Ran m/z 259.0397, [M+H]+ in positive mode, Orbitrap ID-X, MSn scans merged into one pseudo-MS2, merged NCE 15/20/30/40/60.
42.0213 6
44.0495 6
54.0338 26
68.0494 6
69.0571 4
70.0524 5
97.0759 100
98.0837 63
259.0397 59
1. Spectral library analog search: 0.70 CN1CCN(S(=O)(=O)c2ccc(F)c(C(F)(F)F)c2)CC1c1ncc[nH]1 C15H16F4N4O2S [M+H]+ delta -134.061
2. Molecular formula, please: C11H12Cl2N2O
3. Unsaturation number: 6
4. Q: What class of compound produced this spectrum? Benzenoids > Benzene and substituted derivatives > Halobenzenes
5. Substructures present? benzene ring, aryl chloride
6. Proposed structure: c1(Cl)cccc(Cl)c1OC(C)C1=NCCN1
7. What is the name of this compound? Lofexidine
